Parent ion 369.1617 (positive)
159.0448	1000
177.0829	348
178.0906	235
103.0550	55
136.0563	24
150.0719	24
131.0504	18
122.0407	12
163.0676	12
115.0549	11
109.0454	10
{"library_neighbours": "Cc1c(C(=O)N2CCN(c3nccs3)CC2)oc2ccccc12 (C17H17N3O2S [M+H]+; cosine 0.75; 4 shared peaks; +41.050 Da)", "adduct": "[M+H]+", "candidate_formulas": "C14H21FN8OS (+0.3 ppm), C15H27Cl2FN4O (-0.5 ppm), C21H21FN2O3 (+2.2 ppm), C19H20F4N2O (+8.8 ppm); 82 CHNOPSFCl formulas within 10 ppm", "formula": "C21H21FN2O3", "fragments": "178.0906 C10H11FN2+; 177.0829 C10H10FN2+", "groups": "amide, methoxy, aniline nitrogen, benzene ring, piperazine, furan, aryl fluoride", "smiles": "COCc1c(C(=O)N2CCN(c3ccccc3F)CC2)oc2ccccc12", "instrument": "Bruker timsTOF Pro 2", "collision_energy": "40 eV", "ccs": "188.3"}
